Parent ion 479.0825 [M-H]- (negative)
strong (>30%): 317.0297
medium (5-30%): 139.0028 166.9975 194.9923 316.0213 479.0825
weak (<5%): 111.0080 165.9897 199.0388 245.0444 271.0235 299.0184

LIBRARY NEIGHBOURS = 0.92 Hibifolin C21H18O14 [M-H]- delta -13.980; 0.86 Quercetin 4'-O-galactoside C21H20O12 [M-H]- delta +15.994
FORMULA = C21H20O13
FRAGMENTS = 317.0297 C15H9O8-, 316.0213 C15H8O8-, 299.0184 C15H7O7-, 271.0235 C14H7O6-
CLASS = Phenylpropanoids and polyketides > Flavonoids
NP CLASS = Shikimates and Phenylpropanoids; Flavonoids; Flavonols
NAME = Gossypin
SMILES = O=c1c(O)c(-c2ccc(O)c(O)c2)oc2c(OC3OC(CO)C(O)C(O)C3O)c(O)cc(O)c12
REPORTED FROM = Phedimus kamtschaticus
INSTRUMENT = Orbitrap ID-X
COLLISION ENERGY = NCE 20/30/60 merged
